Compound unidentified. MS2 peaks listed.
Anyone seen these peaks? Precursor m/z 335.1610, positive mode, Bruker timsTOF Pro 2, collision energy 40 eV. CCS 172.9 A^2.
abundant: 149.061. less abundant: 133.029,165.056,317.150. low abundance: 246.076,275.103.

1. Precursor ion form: [M+H]+
2. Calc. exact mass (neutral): 334.1529
3. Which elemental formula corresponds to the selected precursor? C17H23N2O5+
4. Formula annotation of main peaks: 317.150 C17H21N2O4+, 275.103 C14H15N2O4+, 165.056 C9H9O3+, 149.061 C9H9O2+, 133.029 C8H5O2+
5. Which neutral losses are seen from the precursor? H2O (water) to 317.150
6. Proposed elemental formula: C17H22N2O5
7. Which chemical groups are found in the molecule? carboxylic acid, amide, lactam, methoxy, benzene ring
8. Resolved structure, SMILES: COc1ccc(CNC(=O)C2CC(=O)N(C(C)C)C2)cc1C(=O)O
